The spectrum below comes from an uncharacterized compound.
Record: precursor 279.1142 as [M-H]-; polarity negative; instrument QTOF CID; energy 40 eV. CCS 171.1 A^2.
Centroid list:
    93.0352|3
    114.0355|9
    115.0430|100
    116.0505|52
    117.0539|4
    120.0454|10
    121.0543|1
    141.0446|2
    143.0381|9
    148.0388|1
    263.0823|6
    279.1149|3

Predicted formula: C17H16N2O2. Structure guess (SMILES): COc1cccc(CNC(=O)c2ccc3cc[nH]c3c2)c1.
